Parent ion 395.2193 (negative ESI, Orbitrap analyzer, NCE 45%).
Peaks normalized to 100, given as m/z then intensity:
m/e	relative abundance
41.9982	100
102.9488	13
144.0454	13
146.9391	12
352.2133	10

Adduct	[M-H]-
Candidate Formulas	C16H28F4N6O (+1.3 ppm), C13H29F5N6O2 (-1.6 ppm), C21H28N6O2 (-2.0 ppm), C23H31F3O2 (-2.6 ppm); 31 CHNOPSFCl formulas within 5 ppm
Formula	C21H28N6O2
Precursor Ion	C21H27N6O2-
Fragments	352.2133 C20H26N5O-; 144.0454 C9H6NO-; 41.9982 CNO-
Diagnostic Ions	41.9982 = cyanate
Smiles	NC(=O)c1cc(C2CCCN(C(=O)c3ccc(N4CCCCCC4)nc3)C2)[nH]n1
